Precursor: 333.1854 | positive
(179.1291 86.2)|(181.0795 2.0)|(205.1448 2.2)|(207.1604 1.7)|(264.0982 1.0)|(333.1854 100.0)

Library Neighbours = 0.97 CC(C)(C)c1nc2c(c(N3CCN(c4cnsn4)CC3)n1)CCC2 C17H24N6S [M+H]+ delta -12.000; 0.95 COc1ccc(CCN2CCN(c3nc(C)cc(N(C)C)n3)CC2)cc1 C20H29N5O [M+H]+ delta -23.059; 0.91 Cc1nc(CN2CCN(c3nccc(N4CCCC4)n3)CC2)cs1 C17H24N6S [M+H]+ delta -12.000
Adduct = [M+H]+
Formula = C16H24N6S
Fragments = 179.1291 C9H15N4+
Smiles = c1sc(C)nc1CN1CCN(c2nc(C)cc(NCC)n2)CC1
Name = N-ethyl-6-methyl-2-{4-[(2-methyl-1,3-thiazol-4-yl)methyl]piperazin-1-yl}pyrimidin-4-amine
Instrument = Orbitrap ID-X
Collision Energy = 20% (normalized)
